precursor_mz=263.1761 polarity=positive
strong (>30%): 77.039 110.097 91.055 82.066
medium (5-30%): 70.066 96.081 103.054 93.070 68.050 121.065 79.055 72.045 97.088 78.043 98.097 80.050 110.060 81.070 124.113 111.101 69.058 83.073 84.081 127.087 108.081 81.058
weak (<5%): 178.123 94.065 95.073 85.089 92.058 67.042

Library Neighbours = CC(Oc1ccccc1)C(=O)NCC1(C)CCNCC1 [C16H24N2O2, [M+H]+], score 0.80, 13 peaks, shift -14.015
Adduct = [M+H]+
Formula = C15H22N2O2
Fragments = 110.097 C7H12N+; 103.054 C8H7+; 96.081 C6H10N+; 93.070 C7H9+; 91.055 C7H7+; 82.066 C5H8N+; 77.039 C6H5+; 70.066 C4H8N+
Diagnostic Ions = 77.039 = phenyl
Name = 6-methyl-1-(2-phenoxyethyl)piperidine-3-carboxamide
Smiles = CC1CCC(C(N)=O)CN1CCOc1ccccc1
Instrument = Bruker timsTOF Pro 2
Collision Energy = 60 eV
Ccs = 161.8
